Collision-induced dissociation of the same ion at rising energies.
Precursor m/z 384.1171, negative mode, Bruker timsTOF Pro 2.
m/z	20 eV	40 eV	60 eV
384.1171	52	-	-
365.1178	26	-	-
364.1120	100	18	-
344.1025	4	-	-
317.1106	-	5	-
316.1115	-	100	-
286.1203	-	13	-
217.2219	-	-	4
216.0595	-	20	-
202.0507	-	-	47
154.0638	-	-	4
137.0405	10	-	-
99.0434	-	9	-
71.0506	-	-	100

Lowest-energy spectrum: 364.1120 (C17H16F2N3O4-) on top. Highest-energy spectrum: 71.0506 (C4H7O-) on top.
{"adduct": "[M-H]-", "fragments": "364.1120 C17H16F2N3O4-, 71.0506 C4H7O-", "formula": "C17H18F3N3O4", "smiles": "c1cc(C(=O)N2CCOC(C3(O)CC3)C2)cc2[nH]c(=O)n(CC(F)(F)F)c12"}
